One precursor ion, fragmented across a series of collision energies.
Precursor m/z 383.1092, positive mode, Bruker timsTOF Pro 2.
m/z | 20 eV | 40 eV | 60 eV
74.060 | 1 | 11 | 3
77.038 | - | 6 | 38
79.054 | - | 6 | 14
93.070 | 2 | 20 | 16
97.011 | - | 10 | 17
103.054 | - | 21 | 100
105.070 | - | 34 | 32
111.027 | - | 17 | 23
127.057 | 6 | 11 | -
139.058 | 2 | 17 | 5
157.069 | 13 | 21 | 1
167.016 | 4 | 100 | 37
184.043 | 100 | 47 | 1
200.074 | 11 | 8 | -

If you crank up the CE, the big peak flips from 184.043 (C8H10NO2S+) to 103.054 (C8H7+).
Ion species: [M+H]+
Peak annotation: 200.074 C9H14NO2S+, 184.043 C8H10NO2S+, 167.016 C8H7O2S+, 157.069 C8H13OS+, 139.058 C8H11S+, 127.057 C7H11S+, 111.027 C6H7S+, 105.070 C8H9+
Chemical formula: C17H22N2O4S2
Deduced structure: O=C(NC1CCOC2(CCSC2)C1)NC1CS(=O)(=O)c2ccccc21
Best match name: 3-(1,1-dioxo-2,3-dihydro-1lambda6-benzothiophen-3-yl)-1-{6-oxa-2-thiaspiro[4.5]decan-9-yl}urea
